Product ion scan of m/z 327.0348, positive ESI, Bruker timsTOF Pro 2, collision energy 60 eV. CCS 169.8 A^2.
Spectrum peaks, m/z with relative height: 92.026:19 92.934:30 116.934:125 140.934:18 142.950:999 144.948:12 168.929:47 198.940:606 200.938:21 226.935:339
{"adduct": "[M+H]+", "formula": "C13H15BrN2O3", "smiles": "NCC1CCN(C(=O)c2cc(Br)c3c(c2)OCO3)C1"}
